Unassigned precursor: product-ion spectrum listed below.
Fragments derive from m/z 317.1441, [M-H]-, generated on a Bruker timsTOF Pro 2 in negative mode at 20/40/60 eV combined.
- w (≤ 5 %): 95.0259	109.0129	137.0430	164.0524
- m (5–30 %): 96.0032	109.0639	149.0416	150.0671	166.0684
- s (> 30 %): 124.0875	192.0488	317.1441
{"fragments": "192.0488 C10H10NOS-, 166.0684 C9H12NS-, 150.0671 C7H8N3O-, 149.0416 C9H9S-, 124.0875 C6H10N3-", "formula": "C16H22N4OS", "groups": "urea, thiophene, pyrazole", "smiles": "CCc1nn(C)cc1NC(=O)N1CCc2sccc2C1CC"}
